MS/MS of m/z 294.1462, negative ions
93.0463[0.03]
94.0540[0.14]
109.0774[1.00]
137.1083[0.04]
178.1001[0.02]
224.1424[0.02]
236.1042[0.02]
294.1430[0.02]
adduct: [M-H]-
neutral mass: 295.1532
formula: C14H21N3O4
smiles: CCn1nc(C(C)C)cc1C(=O)N1CCOC(C(=O)O)C1
instrument: Bruker timsTOF Pro 2
collision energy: 40 eV
ccs: 174.0
